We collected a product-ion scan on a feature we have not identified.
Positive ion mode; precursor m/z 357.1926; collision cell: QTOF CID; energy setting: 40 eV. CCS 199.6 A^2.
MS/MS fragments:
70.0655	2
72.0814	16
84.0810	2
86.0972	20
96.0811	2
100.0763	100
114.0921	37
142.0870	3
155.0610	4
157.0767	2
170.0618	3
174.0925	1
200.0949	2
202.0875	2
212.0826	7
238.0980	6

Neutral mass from [M+H]+: 357.1926 - 1.0073 = 356.1853 Da.
A 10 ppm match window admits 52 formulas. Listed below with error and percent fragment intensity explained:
C19H24N4O3 +1.4 ppm, 100%
C16H25FN4O4 -1.9 ppm, 96%
C12H21FN10O2 +5.7 ppm, 100%
Tied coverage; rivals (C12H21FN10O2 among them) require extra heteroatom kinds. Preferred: C19H24N4O3, +1.4 ppm, RDBE 10.
Assign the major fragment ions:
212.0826 C12H10N3O+, loss of C7H15NO2
114.0921 C6H12NO+, loss of C13H13N3O2
100.0763 C5H10NO+, loss of C14H15N3O2; methylene-morpholinium
86.0972 C5H12N+, loss of C14H13N3O3
72.0814 C4H10N+, loss of C15H15N3O3
Hence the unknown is COCCn1c(-c2nnc(C3CN(C)CC(C)O3)o2)cc2ccccc21, corresponding to C19H24N4O3.
